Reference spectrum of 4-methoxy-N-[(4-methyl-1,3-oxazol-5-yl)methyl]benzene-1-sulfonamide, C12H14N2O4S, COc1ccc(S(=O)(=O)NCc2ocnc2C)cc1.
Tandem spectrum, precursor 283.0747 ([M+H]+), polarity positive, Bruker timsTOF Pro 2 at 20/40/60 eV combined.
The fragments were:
strong (>30%): 171.012 283.075
medium (5-30%): 77.039 83.061 92.026 96.045 107.050 155.016
Ion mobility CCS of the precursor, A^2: 165.3
